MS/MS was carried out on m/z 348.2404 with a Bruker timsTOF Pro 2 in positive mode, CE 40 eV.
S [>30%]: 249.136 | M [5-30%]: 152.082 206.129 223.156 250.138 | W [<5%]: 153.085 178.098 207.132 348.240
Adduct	[M+H]+
Formula	C18H29N5O2
Groups	methoxy, aniline nitrogen, urea, piperidine, pyrimidine
Smiles	COc1nc(C)cc(N2CCC(NC(=O)NC3CCCCC3)CC2)n1
Name	1-cyclohexyl-3-[1-(2-methoxy-6-methylpyrimidin-4-yl)piperidin-4-yl]urea
